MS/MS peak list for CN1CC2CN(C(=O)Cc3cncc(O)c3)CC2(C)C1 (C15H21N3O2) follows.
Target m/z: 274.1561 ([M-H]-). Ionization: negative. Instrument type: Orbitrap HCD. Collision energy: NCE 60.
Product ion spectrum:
41.9981,0.03 [CNO-]
93.0216,0.04 [C5H3NO-]
94.0293,0.09 [C5H4NO-]
96.0450,0.12 [C5H6NO-]
107.0372,1.00 [C6H5NO-]
108.0450,0.36 [C6H6NO-]
122.0243,0.45
134.0243,0.73 [C7H4NO2-]
135.0562,0.03 [C7H7N2O-]
159.0559,0.04 [C9H7N2O-]
217.0978,0.24 [C12H13N2O2-]
232.1449,0.04 [C13H18N3O-]
258.1243,0.06 [C14H16N3O2-]
272.1400,0.04
274.1559,0.34 [C15H20N3O2-]
